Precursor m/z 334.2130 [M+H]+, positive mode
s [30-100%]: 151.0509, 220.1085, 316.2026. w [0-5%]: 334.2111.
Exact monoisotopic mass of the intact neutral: 333.2052. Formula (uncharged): C18H27N3O3. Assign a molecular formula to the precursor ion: C18H28N3O3+. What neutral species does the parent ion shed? H2O (water) to 316.2026. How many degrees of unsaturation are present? 7. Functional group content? amide, alcohol, pyrrolidine. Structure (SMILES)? Cn1cc(C(N)=O)cc1C(=O)N1CCCC1C1CCCCC1(C)O. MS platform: Bruker timsTOF Pro 2. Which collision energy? 20 eV. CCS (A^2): 183.1.
